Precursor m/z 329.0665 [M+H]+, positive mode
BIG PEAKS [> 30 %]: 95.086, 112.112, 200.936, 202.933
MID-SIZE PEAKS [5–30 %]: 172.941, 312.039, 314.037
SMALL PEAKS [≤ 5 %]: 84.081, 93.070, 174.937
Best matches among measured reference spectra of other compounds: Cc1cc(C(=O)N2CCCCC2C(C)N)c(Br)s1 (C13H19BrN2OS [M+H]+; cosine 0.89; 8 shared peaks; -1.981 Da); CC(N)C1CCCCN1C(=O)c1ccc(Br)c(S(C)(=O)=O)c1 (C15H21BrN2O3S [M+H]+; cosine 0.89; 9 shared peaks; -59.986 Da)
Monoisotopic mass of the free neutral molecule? 328.0587
Which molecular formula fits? C14H18BrFN2O
Peak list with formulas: 312.039 C14H16BrFNO+; 200.936 C7H3BrFO+; 172.941 C6H3BrF+; 112.112 C7H14N+; 95.086 C7H11+
Any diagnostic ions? 84.081 = tetrahydropyridinium (piperidine type)
Which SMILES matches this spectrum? CC(N)C1CCCCN1C(=O)c1cc(F)cc(Br)c1
Which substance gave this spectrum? 1-[1-(3-bromo-5-fluorobenzoyl)piperidin-2-yl]ethan-1-amine
Instrument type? Bruker timsTOF Pro 2
CE: 40 eV
Collision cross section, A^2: 172.0
